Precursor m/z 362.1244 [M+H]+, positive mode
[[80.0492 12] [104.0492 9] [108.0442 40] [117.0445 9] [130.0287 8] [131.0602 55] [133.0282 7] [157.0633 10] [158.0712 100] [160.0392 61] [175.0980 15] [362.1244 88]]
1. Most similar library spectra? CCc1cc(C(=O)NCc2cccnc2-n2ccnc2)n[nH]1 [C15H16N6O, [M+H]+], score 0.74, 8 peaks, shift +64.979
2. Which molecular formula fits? C19H15N5O3
3. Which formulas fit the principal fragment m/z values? 175.0980 C9H11N4+; 160.0392 C9H6NO2+; 158.0712 C9H8N3+; 131.0602 C8H7N2+; 80.0492 C5H6N+
4. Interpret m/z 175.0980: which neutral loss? C10H5NO3
5. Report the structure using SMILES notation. O=C(CN1C(=O)c2ccccc2C1=O)NCc1cccnc1-n1ccnc1
6. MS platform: Orbitrap ID-X
7. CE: stepped or merged NCE 20/45/60
